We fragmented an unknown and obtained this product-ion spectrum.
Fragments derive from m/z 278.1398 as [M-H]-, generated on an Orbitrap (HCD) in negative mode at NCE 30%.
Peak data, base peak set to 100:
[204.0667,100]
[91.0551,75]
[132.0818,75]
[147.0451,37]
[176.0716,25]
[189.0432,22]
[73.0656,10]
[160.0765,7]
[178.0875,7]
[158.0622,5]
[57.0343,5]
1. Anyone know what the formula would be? C15H21NO4
2. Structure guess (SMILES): CN(C(=O)OC(C)(C)C)C(Cc1ccccc1)C(=O)O
3. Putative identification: Boc-N-Me-Phe-OH
